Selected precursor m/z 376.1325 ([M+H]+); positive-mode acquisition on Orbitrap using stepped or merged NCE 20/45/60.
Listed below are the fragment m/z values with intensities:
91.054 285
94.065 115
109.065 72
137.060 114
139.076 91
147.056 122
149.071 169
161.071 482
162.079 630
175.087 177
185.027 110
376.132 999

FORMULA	C18H21N3O4S
SMILES	n1c(-c2ccco2)cn(C)c1CCNS(=O)(=O)c1ccc(OC)cc1C
